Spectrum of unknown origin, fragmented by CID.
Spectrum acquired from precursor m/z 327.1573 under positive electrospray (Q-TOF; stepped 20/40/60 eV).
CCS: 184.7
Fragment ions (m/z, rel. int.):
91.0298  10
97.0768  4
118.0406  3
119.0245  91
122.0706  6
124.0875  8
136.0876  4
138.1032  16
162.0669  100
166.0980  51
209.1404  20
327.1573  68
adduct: [M+H]+
formula: C16H18N6O2
groups: amide, aniline nitrogen, nitrile, morpholine, pyrimidine
smiles: CN(C)c1nccc(C2CN(C(=O)c3c[nH]c(C#N)c3)CCO2)n1
